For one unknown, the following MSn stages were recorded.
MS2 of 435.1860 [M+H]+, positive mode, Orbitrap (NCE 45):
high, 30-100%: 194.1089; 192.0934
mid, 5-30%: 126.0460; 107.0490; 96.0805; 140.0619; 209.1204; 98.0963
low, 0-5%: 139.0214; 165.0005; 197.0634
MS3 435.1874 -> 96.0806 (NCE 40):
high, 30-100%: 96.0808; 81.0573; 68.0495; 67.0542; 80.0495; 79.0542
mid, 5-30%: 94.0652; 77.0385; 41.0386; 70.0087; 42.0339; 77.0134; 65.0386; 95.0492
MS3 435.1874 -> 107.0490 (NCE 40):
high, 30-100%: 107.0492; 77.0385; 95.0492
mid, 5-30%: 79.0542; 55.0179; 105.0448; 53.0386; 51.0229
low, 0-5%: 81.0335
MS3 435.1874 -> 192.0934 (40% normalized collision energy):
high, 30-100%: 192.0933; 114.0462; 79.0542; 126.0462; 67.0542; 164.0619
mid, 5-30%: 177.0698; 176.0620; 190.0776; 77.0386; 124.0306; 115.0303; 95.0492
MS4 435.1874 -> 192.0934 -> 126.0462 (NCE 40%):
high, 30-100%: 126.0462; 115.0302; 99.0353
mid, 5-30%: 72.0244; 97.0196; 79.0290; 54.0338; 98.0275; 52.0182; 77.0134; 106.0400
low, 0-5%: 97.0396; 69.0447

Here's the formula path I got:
C21H28FN4O3S+ -(C15H18FN3O3S)-> C6H10N+
C21H28FN4O3S+ -(C14H21FN4O2S)-> C7H7O+
C21H28FN4O3S+ -(C11H17NO3S)-> C10H11FN3+ -(C5H6)-> C5H5FN3+
1. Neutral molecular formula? C21H27FN4O3S
2. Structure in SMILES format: CC(C)S(=O)(=O)c1ccc(CC(=O)NCC2CCN(c3ncc(F)cn3)CC2)cc1
